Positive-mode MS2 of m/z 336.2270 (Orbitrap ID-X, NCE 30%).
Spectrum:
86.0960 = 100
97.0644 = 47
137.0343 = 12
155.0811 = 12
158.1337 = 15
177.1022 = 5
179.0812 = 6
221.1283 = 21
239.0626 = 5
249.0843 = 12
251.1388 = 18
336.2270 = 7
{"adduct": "[M+H]+", "fragments": "251.1388 C13H19N2O3+, 221.1283 C12H17N2O2+, 137.0343 C6H5N2O2+, 97.0644 C6H9O+, 86.0960 C5H12N+", "neutral_losses": "C5H11N (piperidine) to 251.1388", "formula": "C18H29N3O3", "groups": "amide, tertiary amine, piperidine", "smiles": "CC(C)c1cc(C(=O)NCC2(N3CCCCC3)CCOCC2)no1"}
